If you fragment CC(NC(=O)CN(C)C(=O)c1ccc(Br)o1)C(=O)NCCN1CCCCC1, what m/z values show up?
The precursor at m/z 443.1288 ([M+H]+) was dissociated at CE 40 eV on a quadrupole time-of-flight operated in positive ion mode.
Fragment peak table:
tall (30-100%) | 243.9607 [C8H7BrNO3+]	215.9656 [C7H7BrNO2+]	172.9234 [C5H2BrO2+]	112.1123 [C7H14N+]
medium (5-30%) | 443.1287 [C18H28BrN4O4+]	340.0306 [C13H15BrN3O3+]	129.1385 [C7H17N2+]	86.0965 [C5H12N+]
short (0-5%) | 358.0379 [C13H17BrN3O4+]	296.9863 [C11H10BrN2O3+]	210.1606 [C11H20N3O+]	200.1754 [C10H22N3O+]
Ion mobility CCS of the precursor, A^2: 190.1
